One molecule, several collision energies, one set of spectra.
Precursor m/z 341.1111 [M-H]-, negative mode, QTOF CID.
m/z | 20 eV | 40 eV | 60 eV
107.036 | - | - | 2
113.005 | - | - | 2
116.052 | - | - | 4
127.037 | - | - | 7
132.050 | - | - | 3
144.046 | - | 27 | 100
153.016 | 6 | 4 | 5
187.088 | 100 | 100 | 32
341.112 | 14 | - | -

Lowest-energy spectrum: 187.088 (C11H11N2O-) on top. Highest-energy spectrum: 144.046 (C9H6NO-) on top.
Main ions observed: 187.088 C11H11N2O-; 144.046 C9H6NO-. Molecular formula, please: C19H16F2N2O2. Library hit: 1'-[2-(2,5-difluorophenyl)acetyl]-1,2-dihydrospiro[indole-3,3'-pyrrolidin]-2-one. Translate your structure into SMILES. O=C(Cc1cc(F)ccc1F)N1CCC2(C1)C(=O)Nc1ccccc12.
